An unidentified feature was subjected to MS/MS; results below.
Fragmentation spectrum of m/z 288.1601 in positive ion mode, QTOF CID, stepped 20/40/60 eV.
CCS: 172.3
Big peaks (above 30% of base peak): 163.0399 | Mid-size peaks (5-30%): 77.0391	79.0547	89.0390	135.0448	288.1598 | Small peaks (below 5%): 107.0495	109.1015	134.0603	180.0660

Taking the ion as [M+H]+, the neutral mass is 288.1601 - 1.0073 = 287.1528 Da.
Within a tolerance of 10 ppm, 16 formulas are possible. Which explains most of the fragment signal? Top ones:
C10H21N7OS 0.0 ppm, 100%
C12H24F3NOS -0.9 ppm, 66%
C8H23FN5O3P +2.0 ppm, 66%
C17H21NO3 +2.4 ppm, 100%
C15H23F2NS +3.1 ppm, 89%
Coverage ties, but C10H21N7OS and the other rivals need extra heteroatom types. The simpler C17H21NO3 is right (+2.4 ppm; RDBE 8).
Breaking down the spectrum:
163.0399 C9H7O3+, loss of C8H15N
135.0448 C8H7O2+, loss of C9H15NO
89.0390 C7H5+, loss of C10H17NO3
79.0547 C6H7+, loss of C11H15NO3
77.0391 C6H5+, loss of C11H17NO3; phenyl
This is 2-(3-{[(4-methylidenecyclohexyl)methyl]carbamoyl}phenyl)acetic acid (C17H21NO3): C=C1CCC(CNC(=O)c2cccc(CC(=O)O)c2)CC1
